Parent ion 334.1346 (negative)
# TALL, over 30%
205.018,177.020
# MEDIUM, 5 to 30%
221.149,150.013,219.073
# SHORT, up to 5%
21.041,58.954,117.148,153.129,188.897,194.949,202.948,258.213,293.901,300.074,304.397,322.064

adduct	[M-H]-
formula	C15H21N5O2S
smiles	CCCC1CN(C(=O)NCc2nc(-c3cccs3)n[nH]2)CCO1
instrument	Bruker timsTOF Pro 2
collision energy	40 eV
ccs	196.3
